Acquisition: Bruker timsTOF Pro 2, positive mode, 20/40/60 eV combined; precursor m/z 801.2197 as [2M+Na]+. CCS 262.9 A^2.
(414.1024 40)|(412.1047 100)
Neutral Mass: 389.1142
Formula: C19H20ClN3O4
Precursor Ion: C38H40Cl2N6NaO8+
